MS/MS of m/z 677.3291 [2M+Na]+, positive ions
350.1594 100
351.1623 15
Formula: C17H21N5O2
Which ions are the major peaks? 350.1594 C17H21N5NaO2+
MS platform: Bruker timsTOF Pro 2
Energy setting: 20 eV
Collision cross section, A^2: 266.1
